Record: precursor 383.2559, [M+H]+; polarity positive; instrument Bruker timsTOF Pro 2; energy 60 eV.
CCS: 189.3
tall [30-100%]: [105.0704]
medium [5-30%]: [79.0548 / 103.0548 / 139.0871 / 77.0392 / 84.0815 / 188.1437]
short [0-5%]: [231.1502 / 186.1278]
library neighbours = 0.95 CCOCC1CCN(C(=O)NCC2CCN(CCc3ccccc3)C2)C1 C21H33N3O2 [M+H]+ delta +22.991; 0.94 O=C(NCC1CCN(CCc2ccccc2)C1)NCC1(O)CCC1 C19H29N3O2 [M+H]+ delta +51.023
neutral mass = 382.2481
formula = C21H30N6O
fragments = 139.0871 C7H11N2O+, 105.0704 C8H9+, 103.0548 C8H7+, 79.0548 C6H7+, 77.0392 C6H5+
smiles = O=C(NC1CCN(CCc2ccccc2)CC1)N1CCCC(n2cncn2)C1
name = N-[1-(2-phenylethyl)piperidin-4-yl]-3-(1H-1,2,4-triazol-1-yl)piperidine-1-carboxamide
